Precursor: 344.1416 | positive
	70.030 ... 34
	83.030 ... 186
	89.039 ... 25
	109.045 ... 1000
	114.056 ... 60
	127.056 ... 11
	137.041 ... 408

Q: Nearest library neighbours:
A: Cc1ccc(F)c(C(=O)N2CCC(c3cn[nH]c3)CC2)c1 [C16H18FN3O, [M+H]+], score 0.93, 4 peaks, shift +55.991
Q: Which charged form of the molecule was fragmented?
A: [M+H]+
Q: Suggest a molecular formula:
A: C18H18FN3O3
Q: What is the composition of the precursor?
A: C18H19FN3O3+
Q: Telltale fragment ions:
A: 109.045 = fluorobenzyl
Q: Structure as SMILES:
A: Cc1ccc(C(=O)Nc2ccc(C(=O)N3CCOCC3)cn2)cc1F
Q: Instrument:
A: Bruker timsTOF Pro 2
Q: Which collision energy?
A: 60 eV
Q: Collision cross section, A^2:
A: 189.4
